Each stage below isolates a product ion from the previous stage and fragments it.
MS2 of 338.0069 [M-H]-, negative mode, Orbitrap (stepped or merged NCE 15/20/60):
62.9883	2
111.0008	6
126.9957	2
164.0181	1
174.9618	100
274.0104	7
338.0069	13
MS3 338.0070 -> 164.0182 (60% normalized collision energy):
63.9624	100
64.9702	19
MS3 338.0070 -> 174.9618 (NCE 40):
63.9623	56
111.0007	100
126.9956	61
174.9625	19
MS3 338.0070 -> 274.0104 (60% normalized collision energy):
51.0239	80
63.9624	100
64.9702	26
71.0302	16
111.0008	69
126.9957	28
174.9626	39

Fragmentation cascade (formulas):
C12H11ClF2NO4S- -(C7H4ClFO2)-> C5H7FNO2S-
C12H11ClF2NO4S- -(CHFO2)-> C11H10ClFNO2S-
1. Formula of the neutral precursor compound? C12H12ClF2NO4S
2. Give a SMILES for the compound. O=C(O)C1CCN(S(=O)(=O)c2cccc(Cl)c2)CC1(F)F
